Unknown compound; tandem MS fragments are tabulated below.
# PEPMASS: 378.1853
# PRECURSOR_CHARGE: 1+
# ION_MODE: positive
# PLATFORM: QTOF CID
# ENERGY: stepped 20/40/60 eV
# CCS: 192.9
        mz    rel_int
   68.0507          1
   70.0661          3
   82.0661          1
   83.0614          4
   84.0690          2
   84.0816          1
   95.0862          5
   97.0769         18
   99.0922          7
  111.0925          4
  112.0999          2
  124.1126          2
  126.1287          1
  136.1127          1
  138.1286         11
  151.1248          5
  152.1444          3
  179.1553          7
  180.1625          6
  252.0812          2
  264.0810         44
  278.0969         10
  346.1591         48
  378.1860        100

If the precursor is [M+H]+, then M = 378.1853 - 1.0073 = 377.1780 Da.
Of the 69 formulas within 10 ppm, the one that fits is C19H27N3O3S (+1.9 ppm, RDBE 8).
The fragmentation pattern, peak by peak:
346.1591 C18H24N3O2S+, loss of methanol (CH4O)
278.0969 C13H16N3O2S+, loss of C6H12O
264.0810 C12H14N3O2S+, loss of C7H14O
138.1286 C9H16N+, loss of C10H12N2O3S
97.0769 C5H9N2+, loss of C14H19NO3S
Which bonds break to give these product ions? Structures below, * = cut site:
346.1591 *C(CN1CCN(S(=O)(=O)c2ccccc2C#N)CC1)C1CCCC1
278.0969 *C(*)CN1CCN(S(=O)(=O)c2ccccc2C#N)CC1
264.0810 *CN1CCN(S(=O)(=O)c2ccccc2C#N)CC1
97.0769 *CN1CCN(*)CC1
Identified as 2-{[4-(2-cyclopentyl-2-methoxyethyl)piperazin-1-yl]sulfonyl}benzonitrile (C19H27N3O3S); SMILES: O=S(=O)(c1ccccc1C#N)N1CCN(CC(OC)C2CCCC2)CC1
